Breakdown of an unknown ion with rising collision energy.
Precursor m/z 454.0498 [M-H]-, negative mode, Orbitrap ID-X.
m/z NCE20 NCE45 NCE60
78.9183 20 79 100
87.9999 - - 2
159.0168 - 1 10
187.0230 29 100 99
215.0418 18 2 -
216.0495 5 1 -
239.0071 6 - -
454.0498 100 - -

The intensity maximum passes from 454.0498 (C18H16BrF3N5O-) at low energy to 78.9183 (Br-) at high energy.
Question: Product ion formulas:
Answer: 187.0230 C6H2F3N4-; 78.9183 Br-
Question: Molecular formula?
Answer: C18H17BrF3N5O
Question: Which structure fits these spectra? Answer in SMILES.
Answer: FC(F)(F)c1nnc2ccc(NCC3(c4cccc(Br)c4)CCOCC3)nn12
